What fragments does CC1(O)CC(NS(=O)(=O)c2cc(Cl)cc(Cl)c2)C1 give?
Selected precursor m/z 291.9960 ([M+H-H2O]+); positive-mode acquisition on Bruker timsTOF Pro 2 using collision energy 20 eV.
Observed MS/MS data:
82.067:3 83.074:32 98.057:2 99.070:2 144.961:56 162.971:8 172.968:32 208.924:100 291.997:31
